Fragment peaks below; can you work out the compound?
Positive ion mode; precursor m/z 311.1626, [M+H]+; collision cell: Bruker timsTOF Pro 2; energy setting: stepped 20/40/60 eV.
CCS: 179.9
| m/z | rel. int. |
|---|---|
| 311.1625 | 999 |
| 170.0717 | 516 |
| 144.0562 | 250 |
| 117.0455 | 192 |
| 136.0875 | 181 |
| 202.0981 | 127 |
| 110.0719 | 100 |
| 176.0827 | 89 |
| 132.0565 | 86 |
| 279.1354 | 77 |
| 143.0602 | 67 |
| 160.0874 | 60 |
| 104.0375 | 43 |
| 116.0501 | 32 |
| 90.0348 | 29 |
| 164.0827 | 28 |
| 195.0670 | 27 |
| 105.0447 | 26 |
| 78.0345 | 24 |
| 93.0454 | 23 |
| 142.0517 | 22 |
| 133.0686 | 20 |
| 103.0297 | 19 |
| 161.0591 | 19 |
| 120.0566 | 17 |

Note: [M+H]+ assumed; M = 311.1626 - 1.0073 = 310.1553 Da.
10 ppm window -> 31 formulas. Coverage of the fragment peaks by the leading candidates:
C13H19FN6O2 -0.1 ppm, 73%
C18H21F3O +2.8 ppm, 75%
C16H18N6O +3.6 ppm, 99%
C18H21F3O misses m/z 117.0455; C16H18N6O gets it as C7H5N2+.
Most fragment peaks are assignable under C16H18N6O, so it is kept (+3.6 ppm, RDBE 11).
Assign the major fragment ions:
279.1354 C15H15N6+, loss of methanol (CH4O)
202.0981 C11H12N3O+, loss of C5H7N3
176.0827 C9H10N3O+, loss of C7H9N3
170.0717 C10H8N3+, loss of C6H11N3O
144.0562 C8H6N3+, loss of C8H13N3O
136.0875 C7H10N3+, loss of C9H9N3O
132.0565 C7H6N3+, loss of C9H13N3O
117.0455 C7H5N2+, loss of C9H14N4O
110.0719 C5H8N3+, loss of C11H11N3O
Cleavage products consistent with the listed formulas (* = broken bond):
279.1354 *C1CC(c2nc(C3CC3)n[nH]2)N(c2ccc(C#N)nc2)C1
202.0981 *C1CC(OC)CN1c1ccc(C#N)nc1
176.0827 *C(CN(*)c1ccc(C#N)nc1)OC
170.0717 *C1CC(*)N(c2ccc(C#N)nc2)C1
Compound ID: 5-[(2S,4R)-2-(3-cyclopropyl-1H-1,2,4-triazol-5-yl)-4-methoxypyrrolidin-1-yl]pyridine-2-carbonitrile; molecular formula C16H18N6O; SMILES COC1CC(c2nc(C3CC3)n[nH]2)N(c2ccc(C#N)nc2)C1
